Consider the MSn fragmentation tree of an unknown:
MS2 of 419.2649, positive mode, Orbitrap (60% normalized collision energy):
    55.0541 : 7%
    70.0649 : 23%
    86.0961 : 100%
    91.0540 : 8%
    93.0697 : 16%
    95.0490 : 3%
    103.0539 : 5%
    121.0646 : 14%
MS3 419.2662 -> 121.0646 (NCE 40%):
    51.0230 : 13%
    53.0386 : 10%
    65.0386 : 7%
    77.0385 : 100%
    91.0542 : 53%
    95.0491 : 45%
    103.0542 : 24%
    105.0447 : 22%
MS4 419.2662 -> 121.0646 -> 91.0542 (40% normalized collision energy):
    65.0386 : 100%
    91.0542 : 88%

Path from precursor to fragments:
C22H35N4O4+ -(C14H26N4O3)-> C8H9O+ -(CH2O)-> C7H7+
Precursor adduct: [M+H]+
What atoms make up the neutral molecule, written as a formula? C22H34N4O4
Putative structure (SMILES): CC=CC=CC=CC(=O)N(C)C(C(=O)NC(C)C(=O)N1CCCC1C(N)=O)C(C)C
